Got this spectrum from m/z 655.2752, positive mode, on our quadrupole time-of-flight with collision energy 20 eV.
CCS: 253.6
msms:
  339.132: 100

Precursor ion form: [2M+Na]+
Molecular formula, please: C17H20N2O4
Q: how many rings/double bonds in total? 9
